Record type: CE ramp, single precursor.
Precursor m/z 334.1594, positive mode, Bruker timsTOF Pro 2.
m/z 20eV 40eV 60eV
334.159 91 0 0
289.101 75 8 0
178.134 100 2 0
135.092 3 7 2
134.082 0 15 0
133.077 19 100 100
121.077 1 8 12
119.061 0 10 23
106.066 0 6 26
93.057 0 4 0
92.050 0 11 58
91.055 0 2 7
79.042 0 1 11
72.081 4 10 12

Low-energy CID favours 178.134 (C10H16N3+), whereas high-energy CID favours 133.077 (C8H9N2+).
adduct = [M+H]+
formula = C17H23N3O2S
smiles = O=S(=O)(c1ccc(C)cc1)N(CCN(C)C)Cc1ccccn1
